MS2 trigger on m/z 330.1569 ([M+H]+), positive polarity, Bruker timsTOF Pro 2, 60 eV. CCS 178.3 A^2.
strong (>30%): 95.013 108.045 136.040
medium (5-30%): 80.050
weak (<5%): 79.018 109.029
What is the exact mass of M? 329.1488
What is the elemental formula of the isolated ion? C16H20N5O3+
Product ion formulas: 136.040 C7H6NO2+, 108.045 C6H6NO+, 80.050 C5H6N+
Deduce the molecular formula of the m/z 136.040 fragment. C7H6NO2+
Which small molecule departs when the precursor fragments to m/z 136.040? C9H14N4O
Elemental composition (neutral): C16H19N5O3
Which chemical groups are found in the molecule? amide, methoxy, aniline nitrogen, pyridine, piperazine, pyrimidine
What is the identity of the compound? 5-[4-(4-methoxypyrimidin-2-yl)piperazine-1-carbonyl]-1-methyl-1,2-dihydropyridin-2-one
Which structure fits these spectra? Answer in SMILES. C1CN(c2nccc(OC)n2)CCN1C(=O)c1ccc(=O)n(C)c1
